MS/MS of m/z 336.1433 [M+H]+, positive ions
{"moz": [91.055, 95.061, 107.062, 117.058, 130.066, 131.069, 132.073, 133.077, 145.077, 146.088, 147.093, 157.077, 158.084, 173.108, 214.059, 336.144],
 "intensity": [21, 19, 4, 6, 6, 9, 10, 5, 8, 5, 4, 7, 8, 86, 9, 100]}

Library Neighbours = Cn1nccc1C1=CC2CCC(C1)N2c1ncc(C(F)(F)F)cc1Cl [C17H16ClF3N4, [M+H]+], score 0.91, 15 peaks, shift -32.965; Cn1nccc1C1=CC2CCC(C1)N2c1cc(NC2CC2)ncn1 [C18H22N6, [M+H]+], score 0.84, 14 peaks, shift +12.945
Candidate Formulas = C12H22ClN5O4 (0.0 ppm), C16H16F3N5 (+0.7 ppm), C21H21NOS (+4.9 ppm), C18H19F2NO3 (+8.1 ppm), C15H26FNO2S2 (-8.6 ppm); 51 CHNOPSFCl formulas within 10 ppm
Formula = C16H16F3N5
Fragments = 214.059 C9H7F3N3+; 173.108 C11H13N2+; 157.077 C10H9N2+; 145.077 C9H9N2+; 91.055 C7H7+
Groups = pyrrolidine, pyrazole, trifluoromethyl
Smiles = Cn1nccc1C1=CC2CCC(C1)N2c1ccc(C(F)(F)F)nn1
Instrument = Bruker timsTOF Pro 2
Collision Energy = stepped 20/40/60 eV
Ccs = 177.1
